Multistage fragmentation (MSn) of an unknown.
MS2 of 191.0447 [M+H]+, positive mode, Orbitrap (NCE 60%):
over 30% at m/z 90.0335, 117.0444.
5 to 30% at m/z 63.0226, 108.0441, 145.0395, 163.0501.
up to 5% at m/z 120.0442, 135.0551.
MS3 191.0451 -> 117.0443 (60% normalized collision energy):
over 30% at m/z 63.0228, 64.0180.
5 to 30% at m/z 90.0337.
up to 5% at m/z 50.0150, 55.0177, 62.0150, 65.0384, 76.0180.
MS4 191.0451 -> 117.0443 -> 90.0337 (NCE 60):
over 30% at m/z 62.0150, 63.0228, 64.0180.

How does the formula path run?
C9H7N2O3+ -(C2H2O3)-> C7H5N2+ -(CHN)-> C6H4N+
{"formula": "C9H6N2O3", "smiles": "O=C(O)c1ccc2c(=O)[nH]ccc2n1"}
